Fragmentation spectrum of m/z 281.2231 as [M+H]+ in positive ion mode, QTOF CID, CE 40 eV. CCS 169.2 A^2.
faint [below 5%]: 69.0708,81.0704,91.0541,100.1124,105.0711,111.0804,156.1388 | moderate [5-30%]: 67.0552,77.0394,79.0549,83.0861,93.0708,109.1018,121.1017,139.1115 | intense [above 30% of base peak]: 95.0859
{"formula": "C16H28N2O2", "smiles": "C(=O)(NCCC=C(C)C)NC1CCCC12CCOCC2"}
